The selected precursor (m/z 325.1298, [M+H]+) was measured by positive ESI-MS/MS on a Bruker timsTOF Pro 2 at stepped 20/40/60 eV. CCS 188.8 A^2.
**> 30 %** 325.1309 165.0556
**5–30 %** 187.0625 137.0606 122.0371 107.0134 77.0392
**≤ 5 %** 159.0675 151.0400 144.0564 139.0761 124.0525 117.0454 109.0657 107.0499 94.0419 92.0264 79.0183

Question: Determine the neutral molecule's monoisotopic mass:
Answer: 324.1222
Question: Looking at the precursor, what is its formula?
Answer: C17H17N4O3+
Question: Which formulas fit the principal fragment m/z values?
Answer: 187.0625 C9H7N4O+; 165.0556 C9H9O3+; 137.0606 C8H9O2+; 107.0499 C7H7O+; 77.0392 C6H5+
Question: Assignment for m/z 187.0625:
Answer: C9H7N4O+
Question: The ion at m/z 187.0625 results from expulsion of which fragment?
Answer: C8H10O2
Question: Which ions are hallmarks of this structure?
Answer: 77.0392 = phenyl
Question: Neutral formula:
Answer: C17H16N4O3
Question: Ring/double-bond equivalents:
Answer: 12
Question: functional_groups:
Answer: amide; methoxy; benzene ring
Question: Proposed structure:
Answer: COc1cc(OC)cc(C(=O)Nc2cccc(-c3nnc[nH]3)c2)c1
Question: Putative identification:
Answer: 3,5-dimethoxy-N-[3-(4H-1,2,4-triazol-3-yl)phenyl]benzamide
